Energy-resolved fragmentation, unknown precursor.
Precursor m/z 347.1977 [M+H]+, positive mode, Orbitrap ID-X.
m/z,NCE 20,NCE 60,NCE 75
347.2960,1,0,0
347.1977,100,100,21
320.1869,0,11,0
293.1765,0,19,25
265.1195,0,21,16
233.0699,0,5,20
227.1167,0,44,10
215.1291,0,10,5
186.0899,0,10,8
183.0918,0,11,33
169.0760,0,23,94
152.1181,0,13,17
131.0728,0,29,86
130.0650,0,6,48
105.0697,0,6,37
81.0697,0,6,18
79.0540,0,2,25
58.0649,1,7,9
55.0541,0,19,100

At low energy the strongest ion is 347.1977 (C20H23N6+), but at high energy 55.0541 (C4H7+) outgrows it.
Which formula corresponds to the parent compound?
C20H22N6
Structural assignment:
Cc1ccc(C)c(-n2ncc3c2ncn2nc(C4CCCCC4)nc32)c1
